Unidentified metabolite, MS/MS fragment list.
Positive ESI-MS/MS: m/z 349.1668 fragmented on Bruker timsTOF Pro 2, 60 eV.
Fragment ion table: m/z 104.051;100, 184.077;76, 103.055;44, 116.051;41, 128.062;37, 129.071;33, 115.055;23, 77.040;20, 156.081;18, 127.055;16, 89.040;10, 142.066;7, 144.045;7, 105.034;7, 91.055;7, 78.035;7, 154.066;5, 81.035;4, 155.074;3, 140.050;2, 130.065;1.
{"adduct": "[M+H]+", "formula": "C20H20N4O2", "smiles": "C#CCCC1(CCNC(=O)c2nc(-c3ccccc3)oc2C2CC2)N=N1"}
